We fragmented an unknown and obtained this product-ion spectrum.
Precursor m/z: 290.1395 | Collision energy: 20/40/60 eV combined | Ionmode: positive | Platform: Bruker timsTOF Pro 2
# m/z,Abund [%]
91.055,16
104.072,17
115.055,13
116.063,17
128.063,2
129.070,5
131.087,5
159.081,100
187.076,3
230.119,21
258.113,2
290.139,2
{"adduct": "[M+H]+", "neutral_mass": "289.1314", "formula": "C16H19NO4", "smiles": "COC(=O)C(C)NC(=O)Cc1coc2cc(C)c(C)cc12"}
